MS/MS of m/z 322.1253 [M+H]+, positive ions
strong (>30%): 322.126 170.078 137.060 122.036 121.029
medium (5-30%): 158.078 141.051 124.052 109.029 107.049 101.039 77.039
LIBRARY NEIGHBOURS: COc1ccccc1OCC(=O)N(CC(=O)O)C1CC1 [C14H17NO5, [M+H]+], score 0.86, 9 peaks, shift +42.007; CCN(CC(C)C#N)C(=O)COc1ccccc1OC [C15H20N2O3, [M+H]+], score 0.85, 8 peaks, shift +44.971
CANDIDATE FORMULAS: C17H17F2NO3 (+1.2 ppm), C15H19F4NS (+1.8 ppm), C10H22F3N3OS2 (+7.4 ppm); 46 CHNOPSFCl formulas within 10 ppm
FORMULA: C17H17F2NO3
PRECURSOR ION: C17H18F2NO3+
FRAGMENTS: 170.078 C9H10F2N+, 141.051 C8H7F2+, 137.060 C8H9O2+, 124.052 C7H8O2+, 122.036 C7H6O2+, 121.029 C7H5O2+, 109.029 C6H5O2+, 77.039 C6H5+
SMILES: COc1ccccc1OCC(=O)NCCc1cc(F)cc(F)c1
INSTRUMENT: Bruker timsTOF Pro 2
COLLISION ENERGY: stepped 20/40/60 eV
CCS: 170.8
